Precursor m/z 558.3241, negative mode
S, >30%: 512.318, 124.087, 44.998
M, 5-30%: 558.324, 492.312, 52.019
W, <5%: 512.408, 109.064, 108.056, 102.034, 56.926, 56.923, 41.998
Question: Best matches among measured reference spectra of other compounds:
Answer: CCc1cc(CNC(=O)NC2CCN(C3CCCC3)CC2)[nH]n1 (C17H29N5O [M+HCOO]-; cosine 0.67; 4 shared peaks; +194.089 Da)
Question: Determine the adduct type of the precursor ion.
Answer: [M+HCOO]-
Question: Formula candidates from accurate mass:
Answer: C25H52ClNO5S (+0.8 ppm), C32H40FN5 (-1.7 ppm), C29H41F2N5O (-3.9 ppm), C26H47N3O5S (+4.4 ppm), C24H49F2N3O2S2 (+4.8 ppm); 49 CHNOPSFCl formulas within 5 ppm
Question: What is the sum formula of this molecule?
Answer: C29H41F2N5O
Question: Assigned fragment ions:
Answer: 512.318 C29H40F2N5O-, 52.019 C3H2N-
Question: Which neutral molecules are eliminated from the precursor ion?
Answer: CH2O2 (formic acid from the adduct) to 512.318
Question: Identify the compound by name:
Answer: Maraviroc
Question: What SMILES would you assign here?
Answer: Cc1nnc(C(C)C)n1C1CC2CCC(C1)N2CCC(NC(=O)C1CCC(F)(F)CC1)c1ccccc1
Question: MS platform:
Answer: Orbitrap ID-X, MSn scans merged into one pseudo-MS2
Question: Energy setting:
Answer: NCE 15/20/40/60 merged
